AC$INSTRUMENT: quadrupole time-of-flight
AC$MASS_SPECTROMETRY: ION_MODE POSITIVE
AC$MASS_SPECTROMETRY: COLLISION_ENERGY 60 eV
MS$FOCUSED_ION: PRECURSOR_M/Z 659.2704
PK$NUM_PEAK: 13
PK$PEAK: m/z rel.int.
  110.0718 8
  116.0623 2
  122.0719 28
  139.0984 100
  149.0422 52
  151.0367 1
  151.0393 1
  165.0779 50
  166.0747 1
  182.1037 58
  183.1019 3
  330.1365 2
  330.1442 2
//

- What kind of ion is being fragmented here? [2M+H]+
- what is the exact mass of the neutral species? 329.1310
- Suggest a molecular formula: C16H19N5OS
- Parent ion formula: C32H39N10O2S2+
- Fragment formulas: 182.1037 C7H12N5O+, 149.0422 C9H9S+, 139.0984 C6H11N4+
- Structure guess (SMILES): O=C(NCc1nnc2n1CCC2)NC1CCSc2ccccc21
